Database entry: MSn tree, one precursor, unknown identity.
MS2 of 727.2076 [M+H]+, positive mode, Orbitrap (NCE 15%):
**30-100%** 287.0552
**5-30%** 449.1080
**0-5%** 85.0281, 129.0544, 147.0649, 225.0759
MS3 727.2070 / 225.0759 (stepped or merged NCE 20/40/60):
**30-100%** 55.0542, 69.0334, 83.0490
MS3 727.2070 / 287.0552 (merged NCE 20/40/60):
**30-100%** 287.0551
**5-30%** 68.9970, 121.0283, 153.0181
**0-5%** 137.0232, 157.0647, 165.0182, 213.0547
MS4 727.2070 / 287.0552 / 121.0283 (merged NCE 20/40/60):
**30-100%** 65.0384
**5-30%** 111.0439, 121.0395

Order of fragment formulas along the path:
C32H39O19+, minus C21H26O14 gives C11H13O5+
C32H39O19+, minus C17H28O13 gives C15H11O6+, minus C8H6O4 gives C7H5O2+
{"formula": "C32H38O19", "class": "Phenylpropanoids and polyketides > Flavonoids", "np_class": "Shikimates and Phenylpropanoids / Flavonoids", "name": "Camelliaside B", "smiles": "CC1OC(OCC2OC(Oc3c(-c4ccc(O)cc4)oc4cc(O)cc(O)c4c3=O)C(OC3OCC(O)C(O)C3O)C(O)C2O)C(O)C(O)C1O", "main_family": "Fabaceae"}
